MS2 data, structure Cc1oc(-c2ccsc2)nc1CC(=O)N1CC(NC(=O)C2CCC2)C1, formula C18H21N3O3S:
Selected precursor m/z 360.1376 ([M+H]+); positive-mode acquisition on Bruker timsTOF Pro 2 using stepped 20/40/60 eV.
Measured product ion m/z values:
mz,intensity
110.007,264
110.992,196
155.119,188
156.103,56
178.033,620
206.028,670
223.054,61
260.086,93
261.075,44
278.097,127
279.081,363
360.138,999
CCS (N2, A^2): 183.6
